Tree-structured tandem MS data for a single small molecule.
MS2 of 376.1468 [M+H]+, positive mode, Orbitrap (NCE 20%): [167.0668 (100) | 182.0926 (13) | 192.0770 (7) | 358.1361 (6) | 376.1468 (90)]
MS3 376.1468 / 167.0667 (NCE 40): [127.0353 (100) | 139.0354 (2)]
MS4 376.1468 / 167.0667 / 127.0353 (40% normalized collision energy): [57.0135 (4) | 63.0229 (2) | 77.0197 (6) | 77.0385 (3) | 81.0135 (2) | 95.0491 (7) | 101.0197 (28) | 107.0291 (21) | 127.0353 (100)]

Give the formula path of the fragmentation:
C19H20F2N3O3+, minus C9H11N3O3 gives C10H9F2+, minus C3H4 gives C7H5F2+
Empirical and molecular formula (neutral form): C19H19F2N3O3. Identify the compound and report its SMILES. O=C(NCc1nc2c(c(=O)[nH]1)COCC2)C1(c2c(F)cccc2F)CCC1.
